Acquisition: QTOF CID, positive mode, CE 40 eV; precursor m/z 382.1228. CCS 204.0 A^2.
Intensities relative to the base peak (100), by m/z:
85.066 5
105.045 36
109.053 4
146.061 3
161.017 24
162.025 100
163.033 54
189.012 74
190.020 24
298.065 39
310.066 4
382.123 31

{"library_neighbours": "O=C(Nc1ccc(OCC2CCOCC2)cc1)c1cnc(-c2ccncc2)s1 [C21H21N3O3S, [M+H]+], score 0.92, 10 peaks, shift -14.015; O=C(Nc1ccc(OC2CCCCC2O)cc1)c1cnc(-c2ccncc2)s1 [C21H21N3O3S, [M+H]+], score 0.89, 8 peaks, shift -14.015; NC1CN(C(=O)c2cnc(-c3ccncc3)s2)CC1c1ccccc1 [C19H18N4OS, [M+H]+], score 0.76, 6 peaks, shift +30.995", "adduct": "[M+H]+", "formula": "C20H19N3O3S", "smiles": "O=C(Nc1ccc(OCC2CCCO2)cc1)c1cnc(-c2ccncc2)s1"}
